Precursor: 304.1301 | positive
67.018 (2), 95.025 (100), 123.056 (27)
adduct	[M+H]+
formula	C15H17N3O4
fragments	123.056 C6H7N2O+; 95.025 C4H3N2O+
smiles	CCn1ccc(C(=O)N(C)c2ccc(OCC(=O)O)cc2)n1
instrument	Bruker timsTOF Pro 2
collision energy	60 eV
ccs	169.9
